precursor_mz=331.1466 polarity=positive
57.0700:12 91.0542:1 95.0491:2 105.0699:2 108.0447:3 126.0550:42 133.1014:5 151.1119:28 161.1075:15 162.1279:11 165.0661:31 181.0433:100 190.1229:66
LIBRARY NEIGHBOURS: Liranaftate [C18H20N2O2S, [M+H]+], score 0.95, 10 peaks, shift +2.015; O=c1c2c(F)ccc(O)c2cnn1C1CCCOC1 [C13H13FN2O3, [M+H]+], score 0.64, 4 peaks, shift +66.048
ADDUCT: [M+H]+
FORMULA: C18H22N2O2S
SMILES: COc1cccc(N(C)C(=S)Oc2cccc(C(C)(C)C)c2)n1
NAME: Pyributicarb
INSTRUMENT: Orbitrap ID-X
COLLISION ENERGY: NCE 30%
